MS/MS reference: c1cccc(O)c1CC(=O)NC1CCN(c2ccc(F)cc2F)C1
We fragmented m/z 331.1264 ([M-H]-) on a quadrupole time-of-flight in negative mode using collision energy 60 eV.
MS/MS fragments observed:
77.040 : 3 = C6H5-
106.043 : 19 = C7H6O-
107.050 : 100 = C7H7O-
133.030 : 15 = C8H5O2-
